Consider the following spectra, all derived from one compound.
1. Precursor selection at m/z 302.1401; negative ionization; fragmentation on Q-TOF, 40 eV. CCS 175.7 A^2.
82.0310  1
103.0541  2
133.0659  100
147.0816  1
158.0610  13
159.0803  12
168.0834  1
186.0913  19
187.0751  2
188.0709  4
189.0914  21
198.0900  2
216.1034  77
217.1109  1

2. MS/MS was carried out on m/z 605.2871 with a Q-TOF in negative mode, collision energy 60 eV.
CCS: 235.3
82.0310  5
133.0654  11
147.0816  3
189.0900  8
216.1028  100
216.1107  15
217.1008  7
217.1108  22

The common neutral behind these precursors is 303.1474 from 302.1401 as [M-H]-; 303.1472 from 605.2871 as [2M-H]-.
{"formula": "C17H21NO4", "fragments": "from the [2M-H]- precursor, 216.1028 C13H14NO2-; 147.0816 C10H11O-; 133.0654 C9H9O-; 82.0310 C4H4NO-", "name": "3-[N-cyclopropyl-1-(3,4-dihydro-1H-2-benzopyran-6-yl)formamido]-2-methylpropanoic acid", "smiles": "C1CC1N(CC(C)C(=O)O)C(=O)c1ccc2c(c1)CCOC2"}
